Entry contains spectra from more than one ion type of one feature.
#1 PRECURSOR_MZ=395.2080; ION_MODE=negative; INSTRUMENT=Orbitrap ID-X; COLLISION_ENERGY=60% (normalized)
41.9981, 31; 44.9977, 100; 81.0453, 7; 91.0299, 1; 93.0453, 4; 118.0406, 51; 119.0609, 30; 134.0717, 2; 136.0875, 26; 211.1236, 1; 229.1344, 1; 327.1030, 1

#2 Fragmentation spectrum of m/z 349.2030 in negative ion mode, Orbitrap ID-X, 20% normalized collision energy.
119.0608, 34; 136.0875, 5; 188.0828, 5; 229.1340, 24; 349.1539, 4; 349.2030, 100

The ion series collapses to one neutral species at 350.2098 from 395.2080 as [M+HCOO]-, 350.2103 from 349.2030 as [M-H]-.
formula	C21H26N4O
fragments	from the [M-H]- precursor, 229.1340 C14H17N2O-; 188.0828 C10H10N3O-; 136.0875 C7H10N3-; 119.0608 C7H7N2-
smiles	O=C(NC1CCc2nc[nH]c2C1)NC1C2CCC1Cc1ccccc1C2
